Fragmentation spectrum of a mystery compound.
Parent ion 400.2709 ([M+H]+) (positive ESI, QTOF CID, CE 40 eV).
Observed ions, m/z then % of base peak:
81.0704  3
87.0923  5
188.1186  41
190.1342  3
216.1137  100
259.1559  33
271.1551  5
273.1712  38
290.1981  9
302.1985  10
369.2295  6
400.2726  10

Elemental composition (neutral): C22H33N5O2
Deduced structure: Cc1nc2c(c(C)nn2C)c(C)c1CC(=O)N1CCN(C)C2(CCOCC2)CC1
